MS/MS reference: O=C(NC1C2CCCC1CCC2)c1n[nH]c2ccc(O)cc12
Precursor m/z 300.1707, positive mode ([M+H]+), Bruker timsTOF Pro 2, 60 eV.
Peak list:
(67.0544,7) = C5H7+
(77.0392,6) = C6H5+
(78.0344,7)
(79.0544,20) = C6H7+
(81.0700,44) = C6H9+
(105.0338,16) = C7H5O+
(105.0450,13) = C6H5N2+
(106.0290,75)
(133.0401,36) = C7H5N2O+
(161.0353,100) = C8H5N2O2+
